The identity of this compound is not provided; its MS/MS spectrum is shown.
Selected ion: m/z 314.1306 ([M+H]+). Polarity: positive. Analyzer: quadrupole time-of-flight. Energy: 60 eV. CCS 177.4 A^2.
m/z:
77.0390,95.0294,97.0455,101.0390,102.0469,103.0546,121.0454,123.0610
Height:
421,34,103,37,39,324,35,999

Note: [M+H]+ assumed; M = 314.1306 - 1.0073 = 313.1233 Da.
Taking C17H16FN3O2 from the 35 candidates at 10 ppm (+2.1 ppm error, RDBE 11).
My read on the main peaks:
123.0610 C8H8F+, loss of C9H9N3O2
121.0454 C8H6F+, loss of C9H11N3O2
103.0546 C8H7+, loss of C9H10FN3O2
101.0390 C8H5+, loss of C9H12FN3O2
97.0455 C6H6F+, loss of C11H11N3O2
95.0294 C6H4F+, loss of C11H13N3O2
77.0390 C6H5+, loss of C11H12FN3O2; phenyl
Solution: N-[(4-fluoro-3-methylphenyl)methyl]-5-(4-methoxyphenyl)-1,3,4-oxadiazol-2-amine (C17H16FN3O2), SMILES COc1ccc(-c2nnc(NCc3ccc(F)c(C)c3)o2)cc1.
